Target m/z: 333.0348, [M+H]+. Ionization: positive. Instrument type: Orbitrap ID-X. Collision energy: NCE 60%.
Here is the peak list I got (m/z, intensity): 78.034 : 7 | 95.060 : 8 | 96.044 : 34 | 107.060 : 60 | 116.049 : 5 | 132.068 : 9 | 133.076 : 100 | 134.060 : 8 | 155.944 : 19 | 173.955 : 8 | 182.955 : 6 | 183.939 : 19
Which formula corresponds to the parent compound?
C14H13BrN4O
Assigned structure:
O=C(NC1CN(c2ccccn2)C1)c1cncc(Br)c1
